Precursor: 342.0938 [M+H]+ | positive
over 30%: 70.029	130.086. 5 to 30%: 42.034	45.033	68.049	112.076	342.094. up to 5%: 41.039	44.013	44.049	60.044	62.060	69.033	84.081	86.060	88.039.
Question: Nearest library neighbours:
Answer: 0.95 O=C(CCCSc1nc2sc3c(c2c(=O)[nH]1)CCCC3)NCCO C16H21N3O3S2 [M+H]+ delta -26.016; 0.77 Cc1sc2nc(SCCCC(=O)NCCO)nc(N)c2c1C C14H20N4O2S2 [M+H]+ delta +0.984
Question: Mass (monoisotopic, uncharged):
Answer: 341.0868
Question: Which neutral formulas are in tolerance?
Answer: C13H21ClFNO4S (+0.4 ppm), C14H19N3O3S2 (-0.8 ppm), C9H14F3N7O2S (-4.9 ppm), C8H17Cl2N9O2 (-5.0 ppm); 40 CHNOPSFCl formulas within 5 ppm
Question: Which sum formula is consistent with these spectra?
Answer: C14H19N3O3S2
Question: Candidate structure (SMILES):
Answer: Cc1sc2nc(SCCCC(=O)NCCO)[nH]c(=O)c2c1C
Question: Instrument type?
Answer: Orbitrap ID-X, MSn scans merged into one pseudo-MS2
Question: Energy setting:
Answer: merged NCE 15/20/40/60
